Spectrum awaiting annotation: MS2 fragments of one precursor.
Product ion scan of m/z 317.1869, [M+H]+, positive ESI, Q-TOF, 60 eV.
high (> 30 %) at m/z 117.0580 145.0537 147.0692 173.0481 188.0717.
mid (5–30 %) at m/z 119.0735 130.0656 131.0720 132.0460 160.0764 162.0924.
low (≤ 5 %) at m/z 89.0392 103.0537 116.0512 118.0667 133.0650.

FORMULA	C18H24N2O3
SMILES	COc1ccc2c(c1)c(C(=O)NCCO)c(C)n2C1CCCC1
